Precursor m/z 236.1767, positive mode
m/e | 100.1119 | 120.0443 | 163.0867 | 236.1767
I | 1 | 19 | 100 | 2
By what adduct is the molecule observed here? [M+H]+. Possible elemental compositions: C10H22FN3O2 (-0.8 ppm), C11H26NO2P (-2.9 ppm), C12H26ClNO (-3.7 ppm), C13H21N3O (+4.1 ppm). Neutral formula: C13H21N3O. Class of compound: Benzoic acids and derivatives. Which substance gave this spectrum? Procainamide. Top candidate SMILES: CCN(CC)CCNC(=O)c1ccc(N)cc1. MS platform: Orbitrap ID-X. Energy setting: 30% (normalized).
